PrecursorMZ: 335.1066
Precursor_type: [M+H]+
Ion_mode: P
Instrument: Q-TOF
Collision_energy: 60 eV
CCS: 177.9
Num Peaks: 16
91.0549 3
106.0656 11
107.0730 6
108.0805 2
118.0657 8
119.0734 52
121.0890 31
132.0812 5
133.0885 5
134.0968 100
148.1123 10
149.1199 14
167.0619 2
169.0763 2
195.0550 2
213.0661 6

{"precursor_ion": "C16H19N2O4S+", "diagnostic_ions": "91.0549 = benzyl/tropylium", "formula": "C16H18N2O4S", "rdbe": "9", "smiles": "CC(C)c1cccc(N(C)S(=O)(=O)c2cc(C(=O)O)ccn2)c1"}
